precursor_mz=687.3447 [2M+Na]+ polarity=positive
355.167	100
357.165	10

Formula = C15H28N2O4S
Instrument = Bruker timsTOF Pro 2
Collision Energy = 40 eV
Ccs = 255.6
